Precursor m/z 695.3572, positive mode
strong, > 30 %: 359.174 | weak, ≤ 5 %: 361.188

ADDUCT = [2M+Na]+
NEUTRAL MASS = 336.1838
FORMULA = C21H24N2O2
PRECURSOR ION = C42H48N4NaO4+
INSTRUMENT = Bruker timsTOF Pro 2
COLLISION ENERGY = 40 eV
CCS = 265.4
